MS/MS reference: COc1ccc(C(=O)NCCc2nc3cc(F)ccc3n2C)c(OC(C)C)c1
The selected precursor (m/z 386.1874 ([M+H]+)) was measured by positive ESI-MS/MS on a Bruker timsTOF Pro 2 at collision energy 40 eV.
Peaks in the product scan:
dominant, >30%: m/z 151.040
intermediate, 5-30%: m/z 177.083	193.087
minor, <5%: m/z 194.110	168.066
